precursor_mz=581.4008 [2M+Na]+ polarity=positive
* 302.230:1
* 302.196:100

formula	C14H25N5O
fragments	302.196 C14H25N5NaO+
instrument	Bruker timsTOF Pro 2
collision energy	20 eV
ccs	266.9
